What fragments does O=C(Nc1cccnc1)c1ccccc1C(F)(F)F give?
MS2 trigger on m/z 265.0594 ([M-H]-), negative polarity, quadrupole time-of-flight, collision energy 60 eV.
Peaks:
1) [68.9963,41] (CF3-)
2) [85.0080,8] (C7H-)
3) [100.0191,3] (C7H2N-)
4) [105.0147,23] (C7H2F-)
5) [125.0197,16] (C7H3F2-)
6) [145.0273,100] (C7H4F3-)
7) [177.0436,3]
Collision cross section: 152.5
